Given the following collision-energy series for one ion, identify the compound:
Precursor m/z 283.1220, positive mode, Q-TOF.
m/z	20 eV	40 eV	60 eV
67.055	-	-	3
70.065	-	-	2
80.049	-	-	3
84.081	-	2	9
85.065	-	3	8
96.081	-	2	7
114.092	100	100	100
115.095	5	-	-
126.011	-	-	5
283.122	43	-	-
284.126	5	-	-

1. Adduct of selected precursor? [M+H]+
2. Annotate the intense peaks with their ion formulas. 114.092 C6H12NO+
3. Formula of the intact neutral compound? C14H19ClN2O2
4. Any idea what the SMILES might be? C1CCN(CCC(=O)Nc2ccccc2Cl)C1CO
5. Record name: N-(2-chlorophenyl)-3-[(2S)-2-(hydroxymethyl)pyrrolidin-1-yl]propanamide
